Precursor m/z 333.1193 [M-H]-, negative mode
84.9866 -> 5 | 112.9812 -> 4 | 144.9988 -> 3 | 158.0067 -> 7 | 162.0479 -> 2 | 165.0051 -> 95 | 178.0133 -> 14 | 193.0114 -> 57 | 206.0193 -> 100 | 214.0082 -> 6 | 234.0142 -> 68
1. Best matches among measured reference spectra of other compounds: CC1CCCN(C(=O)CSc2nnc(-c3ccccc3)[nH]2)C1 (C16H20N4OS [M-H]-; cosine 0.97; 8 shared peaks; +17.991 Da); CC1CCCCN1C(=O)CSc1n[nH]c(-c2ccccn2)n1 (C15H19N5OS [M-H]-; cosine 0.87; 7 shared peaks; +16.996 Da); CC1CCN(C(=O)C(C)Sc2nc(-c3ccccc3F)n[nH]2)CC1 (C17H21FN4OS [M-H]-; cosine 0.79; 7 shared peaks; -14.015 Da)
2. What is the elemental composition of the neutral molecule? C16H19FN4OS
3. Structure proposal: O=C(CSc1nnc(-c2ccccc2F)[nH]1)N1CCCCCC1
4. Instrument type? Bruker timsTOF Pro 2
5. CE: 40 eV
6. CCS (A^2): 179.1
